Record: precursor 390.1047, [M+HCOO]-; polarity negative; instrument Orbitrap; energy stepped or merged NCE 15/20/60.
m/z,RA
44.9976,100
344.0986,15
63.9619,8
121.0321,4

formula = C15H23NO4S2
fragments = 344.0986 C15H22NO4S2-; 63.9619 O2S-
smiles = Cc1cccc(CS(=O)(=O)N2CC(S(=O)(=O)CC(C)C)C2)c1
